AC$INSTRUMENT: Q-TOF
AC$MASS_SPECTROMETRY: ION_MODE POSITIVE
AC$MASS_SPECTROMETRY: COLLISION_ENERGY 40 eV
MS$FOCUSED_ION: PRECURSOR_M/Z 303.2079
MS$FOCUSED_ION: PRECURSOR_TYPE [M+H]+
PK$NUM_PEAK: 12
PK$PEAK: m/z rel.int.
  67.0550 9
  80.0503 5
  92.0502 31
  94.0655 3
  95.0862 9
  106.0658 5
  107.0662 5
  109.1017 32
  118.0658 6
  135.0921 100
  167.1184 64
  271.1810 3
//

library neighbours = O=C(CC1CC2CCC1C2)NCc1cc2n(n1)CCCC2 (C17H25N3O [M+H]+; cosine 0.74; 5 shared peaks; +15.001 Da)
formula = C18H26N2O2
groups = amide; methoxy; pyridine
smiles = COCCN(Cc1ccccn1)C(=O)CC1CC2CCC1C2
